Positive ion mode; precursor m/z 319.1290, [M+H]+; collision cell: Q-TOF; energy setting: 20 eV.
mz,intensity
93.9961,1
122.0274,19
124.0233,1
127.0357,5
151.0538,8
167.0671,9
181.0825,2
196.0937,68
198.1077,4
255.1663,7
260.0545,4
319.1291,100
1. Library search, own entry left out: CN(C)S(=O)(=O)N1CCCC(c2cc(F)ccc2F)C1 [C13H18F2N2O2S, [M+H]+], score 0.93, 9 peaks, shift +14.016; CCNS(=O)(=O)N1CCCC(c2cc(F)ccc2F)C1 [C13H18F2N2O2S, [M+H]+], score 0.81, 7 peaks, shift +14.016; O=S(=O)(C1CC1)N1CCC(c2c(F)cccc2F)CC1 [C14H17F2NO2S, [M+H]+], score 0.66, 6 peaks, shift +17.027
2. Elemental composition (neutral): C14H20F2N2O2S
3. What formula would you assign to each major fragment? 196.0937 C11H12F2N+, 167.0671 C10H9F2+, 122.0274 C3H8NO2S+
4. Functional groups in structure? sulfonamide; benzene ring; piperidine; aryl fluoride
5. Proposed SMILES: CCN(C)S(=O)(=O)N1CCCC(c2cc(F)ccc2F)C1
